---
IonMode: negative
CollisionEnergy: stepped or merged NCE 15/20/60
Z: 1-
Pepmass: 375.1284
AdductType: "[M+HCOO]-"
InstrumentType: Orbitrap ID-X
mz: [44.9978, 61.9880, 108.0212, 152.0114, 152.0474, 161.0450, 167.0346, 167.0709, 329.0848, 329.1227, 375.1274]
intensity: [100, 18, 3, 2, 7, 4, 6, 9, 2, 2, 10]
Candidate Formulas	C10H23ClN4O6 (-1.3 ppm), C16H21ClF2N2O (-2.6 ppm), C15H22O8 (-3.8 ppm); 30 CHNOPSFCl formulas within 5 ppm
Formula	C15H22O8
Fragments	167.0709 C9H11O3-, 161.0450 C6H9O5-, 152.0474 C8H8O3-, 44.9978 CHO2-
Np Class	Shikimates and Phenylpropanoids > Phenylethanoids (C6-C2) > Phenylethanoids
Name	Homovanillyl alcohol 4-O-glucoside
Smiles	COc1cc(CCO)ccc1OC1OC(CO)C(O)C(O)C1O
